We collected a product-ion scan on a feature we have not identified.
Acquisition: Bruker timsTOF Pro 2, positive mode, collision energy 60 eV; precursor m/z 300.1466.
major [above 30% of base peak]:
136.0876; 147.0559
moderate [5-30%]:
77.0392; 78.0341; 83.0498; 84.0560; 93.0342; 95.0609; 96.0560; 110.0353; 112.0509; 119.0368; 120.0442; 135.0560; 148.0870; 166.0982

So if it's [M+H]+, the molecule itself is 300.1466 - 1.0073 = 299.1393 Da.
Taking C15H17N5O2 from the 26 candidates at 10 ppm (+3.7 ppm error, RDBE 10).
The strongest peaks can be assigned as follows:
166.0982 C8H12N3O+, loss of C7H6N2O
147.0559 C8H7N2O+, loss of C7H11N3O
136.0876 C7H10N3+, loss of C8H8N2O2
135.0560 C7H7N2O+, loss of C8H11N3O
120.0442 C7H6NO+, loss of C8H12N4O
96.0560 C4H6N3+, loss of C11H12N2O2
84.0560 C3H6N3+, loss of C12H12N2O2
78.0341 C5H4N+, loss of C10H14N4O2
77.0392 C6H5+, loss of C9H13N5O2; phenyl
On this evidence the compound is N-{[(2S,3S)-2-(5-methyl-4H-1,2,4-triazol-3-yl)oxolan-3-yl]methyl}-1,3-benzoxazol-2-amine (C15H17N5O2), SMILES Cc1nnc(C2OCCC2CNc2nc3ccccc3o2)[nH]1.
